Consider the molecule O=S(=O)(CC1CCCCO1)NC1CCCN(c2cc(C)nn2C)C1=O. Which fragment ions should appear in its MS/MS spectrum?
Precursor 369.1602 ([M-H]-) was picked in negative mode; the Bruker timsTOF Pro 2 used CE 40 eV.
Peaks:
strong (>30%): 163.044 [C6H11O3S-] 178.054 [C6H12NO3S-] 341.167 [C15H25N4O3S-]
medium (5-30%): 63.963 [O2S-] 79.982 [H2NO2S-] 110.073 [C5H8N3-] 179.130 [C9H15N4-] 369.161 [C16H25N4O4S-]
weak (<5%): 64.971 [HO2S-] 177.114 [C9H13N4-] 218.085 [C9H16NO3S-]
CCS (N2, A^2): 190.1
